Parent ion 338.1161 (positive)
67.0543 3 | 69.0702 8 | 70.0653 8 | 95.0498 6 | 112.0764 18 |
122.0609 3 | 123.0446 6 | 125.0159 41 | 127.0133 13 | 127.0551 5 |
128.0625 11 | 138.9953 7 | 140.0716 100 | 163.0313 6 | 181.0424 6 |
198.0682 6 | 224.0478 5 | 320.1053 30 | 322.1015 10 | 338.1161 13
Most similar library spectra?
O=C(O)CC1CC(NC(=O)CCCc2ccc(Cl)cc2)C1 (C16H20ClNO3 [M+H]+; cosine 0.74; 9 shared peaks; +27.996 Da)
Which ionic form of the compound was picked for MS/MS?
[M+H]+
Formula:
C17H20ClNO4
Which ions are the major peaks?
320.1053 C17H19ClNO3+; 140.0716 C7H10NO2+; 125.0159 C7H6Cl+
Substructure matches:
carboxylic acid, amide, alcohol, benzene ring, pyrrolidine, aryl chloride
Candidate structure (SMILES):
O=C(O)CC1(CC(=O)N2CCC(O)C2c2ccc(Cl)cc2)CC1
MS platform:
Bruker timsTOF Pro 2
Which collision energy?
stepped 20/40/60 eV
CCS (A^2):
175.8
